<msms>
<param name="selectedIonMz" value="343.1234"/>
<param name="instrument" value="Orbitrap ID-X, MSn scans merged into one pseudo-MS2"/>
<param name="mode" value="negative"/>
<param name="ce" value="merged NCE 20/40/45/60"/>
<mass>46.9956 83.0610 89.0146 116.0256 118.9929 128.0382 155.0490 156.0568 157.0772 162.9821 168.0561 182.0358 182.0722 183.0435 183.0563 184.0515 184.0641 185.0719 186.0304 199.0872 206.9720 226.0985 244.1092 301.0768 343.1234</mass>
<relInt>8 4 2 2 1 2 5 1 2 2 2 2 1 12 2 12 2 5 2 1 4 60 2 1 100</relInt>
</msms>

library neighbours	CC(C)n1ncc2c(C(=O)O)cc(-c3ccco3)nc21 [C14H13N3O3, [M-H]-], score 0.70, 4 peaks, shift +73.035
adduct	[M-H]-
formula	C17H20N4O2S
fragments	226.0985 C13H12N3O-; 184.0515 C10H6N3O-; 183.0435 C10H5N3O-; 155.0490 C9H5N3-; 46.9956 CH3S-
groups	amide; thioether; pyridine; furan; pyrazole
smiles	CSCCNC(=O)c1cc(-c2ccco2)nc2c1cnn2C(C)C
